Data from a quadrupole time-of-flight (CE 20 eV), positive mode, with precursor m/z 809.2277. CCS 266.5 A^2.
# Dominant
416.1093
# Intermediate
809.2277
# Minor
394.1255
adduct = [2M+Na]+
formula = C20H18F3NO4
